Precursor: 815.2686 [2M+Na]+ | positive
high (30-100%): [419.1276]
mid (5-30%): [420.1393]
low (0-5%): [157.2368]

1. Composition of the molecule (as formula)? C18H19F3N4O3
2. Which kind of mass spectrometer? Bruker timsTOF Pro 2
3. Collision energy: 40 eV
4. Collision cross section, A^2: 271.3
